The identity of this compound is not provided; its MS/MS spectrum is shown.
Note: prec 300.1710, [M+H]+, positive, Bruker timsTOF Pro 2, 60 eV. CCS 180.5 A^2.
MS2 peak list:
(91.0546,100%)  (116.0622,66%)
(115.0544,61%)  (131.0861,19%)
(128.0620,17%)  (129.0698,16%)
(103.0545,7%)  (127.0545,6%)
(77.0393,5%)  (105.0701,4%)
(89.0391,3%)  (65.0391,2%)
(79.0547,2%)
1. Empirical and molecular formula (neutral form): C17H21N3O2
2. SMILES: O=C1NCC2CN(Cc3cccc(C4CC4)c3)CCN2C1=O
